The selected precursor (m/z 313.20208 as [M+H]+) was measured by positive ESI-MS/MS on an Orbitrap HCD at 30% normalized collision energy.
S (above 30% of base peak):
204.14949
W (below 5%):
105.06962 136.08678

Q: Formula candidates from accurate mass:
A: C18H24N4O (-0.7 ppm), C10H26ClFN8 (-1.6 ppm), C13H24F4N4 (+3.5 ppm), C17H28O5 (+3.6 ppm), C11H21FN10 (+4.3 ppm); 11 CHNOPSFCl formulas within 5 ppm
Q: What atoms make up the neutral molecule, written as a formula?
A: C18H24N4O
Q: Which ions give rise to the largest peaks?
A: 204.14949 C12H18N3+
Q: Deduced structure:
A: Cc1cc(N2CCC(COc3ccncc3C)CC2)nc(C)n1
